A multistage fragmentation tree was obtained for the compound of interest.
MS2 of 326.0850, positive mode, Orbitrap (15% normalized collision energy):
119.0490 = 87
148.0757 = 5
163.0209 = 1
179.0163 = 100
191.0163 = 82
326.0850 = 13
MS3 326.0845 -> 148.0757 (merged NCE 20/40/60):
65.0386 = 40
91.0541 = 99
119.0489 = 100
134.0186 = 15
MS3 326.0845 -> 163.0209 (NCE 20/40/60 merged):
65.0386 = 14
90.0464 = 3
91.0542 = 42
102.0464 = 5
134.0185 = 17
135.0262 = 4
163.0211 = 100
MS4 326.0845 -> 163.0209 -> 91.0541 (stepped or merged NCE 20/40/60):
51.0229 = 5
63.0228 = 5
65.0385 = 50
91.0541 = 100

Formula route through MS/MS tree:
C18H16NO3S+ -(C9H6O2S)-> C9H10NO+
C18H16NO3S+ -(C9H9NO2)-> C9H7OS+ -(C2OS)-> C7H7+
Precursor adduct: [M+H]+. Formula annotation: C18H15NO3S. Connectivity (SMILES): C(=O)(NCc1ccc(C(=O)c2ccco2)s1)c1ccccc1C.
